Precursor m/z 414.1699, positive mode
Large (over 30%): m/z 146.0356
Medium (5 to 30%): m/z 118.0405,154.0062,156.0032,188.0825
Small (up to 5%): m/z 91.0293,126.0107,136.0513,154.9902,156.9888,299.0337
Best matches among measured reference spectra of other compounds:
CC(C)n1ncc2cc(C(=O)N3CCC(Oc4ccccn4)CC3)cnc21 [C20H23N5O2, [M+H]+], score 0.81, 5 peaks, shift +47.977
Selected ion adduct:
[M+H]+
Formula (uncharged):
C21H24ClN5O2
Major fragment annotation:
188.0825 C10H10N3O+; 154.0062 C7H5ClNO+; 146.0356 C7H4N3O+; 118.0405 C6H4N3+
What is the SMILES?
CC(C)CNC(=O)c1ccc(NC(=O)c2cnc3c(cnn3C(C)C)c2)cc1Cl
Best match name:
N-{3-chloro-4-[(2-methylpropyl)carbamoyl]phenyl}-1-(propan-2-yl)-1H-pyrazolo[3,4-b]pyridine-5-carboxamide
Instrument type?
Bruker timsTOF Pro 2
Collision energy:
60 eV
Collision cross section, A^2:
215.0
